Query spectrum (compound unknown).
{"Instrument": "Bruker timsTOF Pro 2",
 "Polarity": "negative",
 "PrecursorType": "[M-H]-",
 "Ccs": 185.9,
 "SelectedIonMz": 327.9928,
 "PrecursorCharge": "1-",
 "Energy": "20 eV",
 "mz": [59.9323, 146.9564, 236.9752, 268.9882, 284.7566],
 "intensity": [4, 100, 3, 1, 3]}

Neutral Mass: 329.0003
Precursor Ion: C10H9F3NO4S2-
Formula: C10H10F3NO4S2
Rdbe: 5
Smiles: O=C(O)C1(C(F)(F)F)CCN(S(=O)(=O)c2cccs2)C1
